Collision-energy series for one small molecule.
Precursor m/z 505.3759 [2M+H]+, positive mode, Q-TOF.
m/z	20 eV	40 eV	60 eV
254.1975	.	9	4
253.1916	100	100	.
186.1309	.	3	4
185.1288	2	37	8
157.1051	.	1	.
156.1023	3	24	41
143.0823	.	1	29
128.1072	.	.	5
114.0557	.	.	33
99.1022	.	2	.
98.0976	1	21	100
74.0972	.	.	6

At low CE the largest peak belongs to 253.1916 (C14H25N2O2+); by high CE, 98.0976 (C6H12N+) is largest.
Fragment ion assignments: 253.1916 C14H25N2O2+; 185.1288 C9H17N2O2+; 156.1023 C8H14NO2+; 143.0823 C6H11N2O2+; 114.0557 C5H8NO2+; 98.0976 C6H12N+
Give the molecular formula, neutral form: C14H24N2O2
Structure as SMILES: N(C)(C(=O)C1CC(=O)N(C2CCCC2)C1)C(C)C
